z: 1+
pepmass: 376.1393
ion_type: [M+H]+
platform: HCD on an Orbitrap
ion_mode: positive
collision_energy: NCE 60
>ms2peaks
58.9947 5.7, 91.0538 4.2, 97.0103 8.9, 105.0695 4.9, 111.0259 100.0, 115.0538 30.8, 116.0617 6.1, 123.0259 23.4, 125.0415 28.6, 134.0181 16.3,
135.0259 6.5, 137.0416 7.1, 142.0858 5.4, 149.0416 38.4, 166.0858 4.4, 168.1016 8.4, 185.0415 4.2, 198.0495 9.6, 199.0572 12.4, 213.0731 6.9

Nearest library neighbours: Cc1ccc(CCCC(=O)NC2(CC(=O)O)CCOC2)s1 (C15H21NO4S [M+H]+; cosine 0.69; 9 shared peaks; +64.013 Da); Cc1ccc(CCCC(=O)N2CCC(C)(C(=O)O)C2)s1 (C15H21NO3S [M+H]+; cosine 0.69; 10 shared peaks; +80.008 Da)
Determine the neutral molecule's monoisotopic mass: 375.1327
Formula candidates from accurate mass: C15H17F4N5O2 (+0.5 ppm), C20H25NO2S2 (-1.7 ppm), C13H27Cl2N3O5 (-2.0 ppm), C12H18F5N5O3 (-2.6 ppm), C14H22ClF4N3O2 (-4.4 ppm); 48 CHNOPSFCl formulas within 5 ppm
Give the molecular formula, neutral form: C20H25NO2S2
Elemental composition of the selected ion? C20H26NO2S2+
Does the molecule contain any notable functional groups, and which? carboxylic acid; tertiary amine; piperidine; thiophene
Which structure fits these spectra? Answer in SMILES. C1C(C(=O)O)CCCN1CCC=C(c1sccc1C)c1sccc1C
State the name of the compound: tiagabine
